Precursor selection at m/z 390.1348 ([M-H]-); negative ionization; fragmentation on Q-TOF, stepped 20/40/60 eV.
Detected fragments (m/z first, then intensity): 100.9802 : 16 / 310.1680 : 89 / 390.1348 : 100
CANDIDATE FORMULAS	C10H24Cl2FN9O2 (+1.7 ppm), C18H22ClN5O3 (+2.5 ppm), C15H22FN3O8 (+7.6 ppm), C17H19F2N7S (+7.7 ppm), C12H27ClFN5O4S (-9.1 ppm); 117 CHNOPSFCl formulas within 10 ppm
FORMULA	C18H22ClN5O3
PRECURSOR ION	C18H21ClN5O3-
FRAGMENTS	310.1680 C17H20N5O-, 100.9802 C4H2ClO-
GROUPS	amide; piperidine; morpholine; furan; pyrimidine; aryl chloride
SMILES	O=C(NC1CCCN(c2cc(N3CCOCC3)ncn2)C1)c1ccoc1Cl
